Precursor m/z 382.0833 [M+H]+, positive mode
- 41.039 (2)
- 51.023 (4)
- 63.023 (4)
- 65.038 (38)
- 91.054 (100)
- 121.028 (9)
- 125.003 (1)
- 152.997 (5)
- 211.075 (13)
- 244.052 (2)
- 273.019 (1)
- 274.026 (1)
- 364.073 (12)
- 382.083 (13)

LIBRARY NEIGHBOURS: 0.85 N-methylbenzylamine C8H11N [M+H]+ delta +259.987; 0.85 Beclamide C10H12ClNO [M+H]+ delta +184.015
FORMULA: C21H16ClNO4
DIAGNOSTIC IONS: 91.054 = benzyl/tropylium
SMILES: O=C(Nc1ccc(Cl)c(C(=O)O)c1)c1ccc(OCc2ccccc2)cc1
INSTRUMENT: Orbitrap ID-X, MSn scans merged into one pseudo-MS2
COLLISION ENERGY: NCE 20/30/40/60 merged
